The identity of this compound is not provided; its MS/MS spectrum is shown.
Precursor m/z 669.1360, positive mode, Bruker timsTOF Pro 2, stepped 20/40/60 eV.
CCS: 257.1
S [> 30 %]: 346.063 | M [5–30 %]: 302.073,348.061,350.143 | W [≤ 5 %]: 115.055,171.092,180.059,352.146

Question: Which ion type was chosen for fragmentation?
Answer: [2M+Na]+
Question: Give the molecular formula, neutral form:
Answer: C17H13N3O2S
Question: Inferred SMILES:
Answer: Cn1cc(-c2nc(C(=O)OCC#Cc3ccccc3)cs2)cn1
